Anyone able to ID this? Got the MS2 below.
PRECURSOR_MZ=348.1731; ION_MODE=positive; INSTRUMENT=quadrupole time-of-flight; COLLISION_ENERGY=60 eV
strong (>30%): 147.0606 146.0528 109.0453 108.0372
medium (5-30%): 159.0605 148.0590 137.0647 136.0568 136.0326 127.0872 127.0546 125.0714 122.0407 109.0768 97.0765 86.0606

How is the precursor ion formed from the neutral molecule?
[M+H]+
neutral_monoisotopic_mass:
347.1645
Assign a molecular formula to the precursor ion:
C18H23FN3O3+
Which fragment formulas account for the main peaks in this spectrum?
147.0606 C10H8F+; 146.0528 C10H7F+; 127.0872 C6H11N2O+; 127.0546 C10H7+; 125.0714 C6H9N2O+; 122.0407 C7H5FN+; 109.0453 C7H6F+; 108.0372 C7H5F+
Calculated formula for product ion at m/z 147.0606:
C10H8F+
Proposed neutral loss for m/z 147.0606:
C8H15N3O3
Are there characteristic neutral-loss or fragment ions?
109.0453 = fluorobenzyl
Which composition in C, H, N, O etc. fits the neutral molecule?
C18H22FN3O3
Double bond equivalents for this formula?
9
What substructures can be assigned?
amide, alcohol, benzene ring, pyrrolidine, pyrazole, aryl fluoride
Suggested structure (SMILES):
Cc1nn(C)c(C)c1OCC(=O)N1CC(O)CC1c1ccc(F)cc1
